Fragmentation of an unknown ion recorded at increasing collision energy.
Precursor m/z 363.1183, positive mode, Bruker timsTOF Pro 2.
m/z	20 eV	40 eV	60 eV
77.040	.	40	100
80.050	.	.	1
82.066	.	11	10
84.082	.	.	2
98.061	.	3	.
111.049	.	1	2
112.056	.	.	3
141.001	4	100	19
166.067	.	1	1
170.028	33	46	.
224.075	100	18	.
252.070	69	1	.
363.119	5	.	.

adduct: [M+H]+
fragments: 252.070 C12H14NO3S+, 82.066 C5H8N+
formula: C18H19FN2O3S
smiles: O=C(Nc1ccccc1F)C1CCN(S(=O)(=O)c2ccccc2)CC1
